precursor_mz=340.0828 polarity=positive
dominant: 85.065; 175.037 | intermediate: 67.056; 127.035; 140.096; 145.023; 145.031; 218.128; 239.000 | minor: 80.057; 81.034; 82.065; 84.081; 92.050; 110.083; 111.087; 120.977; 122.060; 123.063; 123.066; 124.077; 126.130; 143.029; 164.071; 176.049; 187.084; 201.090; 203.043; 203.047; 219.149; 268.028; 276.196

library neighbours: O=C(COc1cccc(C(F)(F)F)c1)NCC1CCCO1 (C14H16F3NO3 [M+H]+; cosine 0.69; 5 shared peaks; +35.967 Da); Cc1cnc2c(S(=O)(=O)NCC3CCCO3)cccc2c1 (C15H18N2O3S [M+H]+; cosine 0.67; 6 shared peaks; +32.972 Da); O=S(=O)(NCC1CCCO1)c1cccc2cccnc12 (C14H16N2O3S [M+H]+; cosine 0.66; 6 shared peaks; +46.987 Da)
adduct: [M+H]+
formula: C13H16F3NO4S
fragments: 239.000 C8H6F3O3S+, 175.037 C8H6F3O+, 145.031 C6H9O2S+, 85.065 C5H9O+, 67.056 C5H7+
smiles: COc1cc(C(F)(F)F)cc(S(=O)(=O)NC2CCCOC2)c1
name: 3-methoxy-N-[(3R)-oxan-3-yl]-5-(trifluoromethyl)benzene-1-sulfonamide
instrument: Bruker timsTOF Pro 2
collision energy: 40 eV
ccs: 171.8
